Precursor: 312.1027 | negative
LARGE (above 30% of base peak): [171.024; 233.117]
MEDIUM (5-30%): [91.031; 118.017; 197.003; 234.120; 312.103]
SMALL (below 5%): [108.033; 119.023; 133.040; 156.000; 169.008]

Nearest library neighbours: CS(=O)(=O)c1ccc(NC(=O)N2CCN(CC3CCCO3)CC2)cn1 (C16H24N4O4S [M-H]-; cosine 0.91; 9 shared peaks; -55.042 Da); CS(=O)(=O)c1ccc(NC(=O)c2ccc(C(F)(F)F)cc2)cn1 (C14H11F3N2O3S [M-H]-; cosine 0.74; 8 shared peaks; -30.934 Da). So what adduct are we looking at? [M-H]-. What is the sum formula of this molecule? C13H19N3O4S. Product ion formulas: 233.117 C12H15N3O2-, 197.003 C7H5N2O3S-, 171.024 C6H7N2O2S-, 169.008 C6H5N2O2S-, 156.000 C5H4N2O2S-, 118.017 C6H2N2O-, 108.033 C5H4N2O-, 91.031 C5H3N2-. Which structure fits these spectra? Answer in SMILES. CN(CC1CCOC1)C(=O)Nc1ccc(S(C)(=O)=O)nc1. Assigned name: 1-(6-methanesulfonylpyridin-3-yl)-3-methyl-3-[(oxolan-3-yl)methyl]urea. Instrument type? Bruker timsTOF Pro 2. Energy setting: 40 eV. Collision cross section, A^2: 177.8.
